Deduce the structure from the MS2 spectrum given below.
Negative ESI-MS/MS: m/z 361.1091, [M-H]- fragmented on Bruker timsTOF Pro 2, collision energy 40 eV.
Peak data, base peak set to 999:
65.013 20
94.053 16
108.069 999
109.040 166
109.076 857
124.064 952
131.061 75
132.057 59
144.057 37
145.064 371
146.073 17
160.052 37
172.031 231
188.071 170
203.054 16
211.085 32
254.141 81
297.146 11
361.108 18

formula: C15H18N6O3S
smiles: Cc1c(NS(=O)(=O)c2c[nH]c(C(C)C)n2)cccc1-n1cn[nH]c1=O
